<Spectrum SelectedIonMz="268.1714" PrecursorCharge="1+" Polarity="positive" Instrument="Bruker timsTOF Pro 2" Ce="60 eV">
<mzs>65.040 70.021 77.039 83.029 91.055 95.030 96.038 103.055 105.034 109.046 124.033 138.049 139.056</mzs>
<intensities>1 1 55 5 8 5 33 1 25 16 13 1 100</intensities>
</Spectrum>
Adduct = [M+H]+
Neutral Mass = 267.1635
Precursor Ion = C15H23FNO2+
Fragments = 139.056 C8H8FO+, 96.038 C6H5F+, 77.039 C6H5+
Diagnostic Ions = 109.046 = fluorobenzyl; 91.055 = benzyl/tropylium; 77.039 = phenyl
Formula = C15H22FNO2
Rdbe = 5
Groups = amide; methoxy; benzene ring; aryl fluoride
Smiles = CCC(C)(C)NC(=O)CCc1ccc(OC)c(F)c1
